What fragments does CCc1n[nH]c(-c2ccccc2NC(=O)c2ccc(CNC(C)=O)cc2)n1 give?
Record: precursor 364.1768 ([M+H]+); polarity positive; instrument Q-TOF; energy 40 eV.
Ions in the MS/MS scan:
[176.071 (int. 100) <C10H10NO2+> / 134.061 (int. 20) <C8H8NO+> / 106.066 (int. 12) <C7H8N+> / 148.076 (int. 6) <C9H10NO+> / 89.039 (int. 4) <C7H5+> / 287.130 (int. 3) <C18H15N4+>]
